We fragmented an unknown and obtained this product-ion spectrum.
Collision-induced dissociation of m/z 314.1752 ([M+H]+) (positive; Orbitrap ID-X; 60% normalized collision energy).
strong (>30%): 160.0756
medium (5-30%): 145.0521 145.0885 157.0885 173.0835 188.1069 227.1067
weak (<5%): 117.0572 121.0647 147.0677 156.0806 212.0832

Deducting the [M+H]+ adduct from the precursor gives 314.1752 - 1.0073 = 313.1679 Da.
Filtering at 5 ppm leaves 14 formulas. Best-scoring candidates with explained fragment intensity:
C19H23NO3 +0.4 ppm, 100%
C9H21F2N7O3 +1.7 ppm, 66%
C12H23N7OS -1.8 ppm, 99%
C13H24N5O2P +3.7 ppm, 99%
The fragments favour C19H23NO3 (+0.4 ppm; RDBE 9).
Product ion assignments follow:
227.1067 C15H15O2+, loss of C4H9NO
188.1069 C12H14NO+, loss of C7H10O2
173.0835 C11H11NO+, loss of C8H13O2
160.0756 C10H10NO+, loss of C9H14O2
157.0885 C11H11N+, loss of C8H13O3
Bond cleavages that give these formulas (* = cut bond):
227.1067 *C(*)(c1ccc(OC)cc1)c1ccc(OC)cc1
With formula C19H23NO3, the structure that explains the spectrum is COc1ccc(C(O)(c2ccc(OC)cc2)C2CCCN2)cc1.
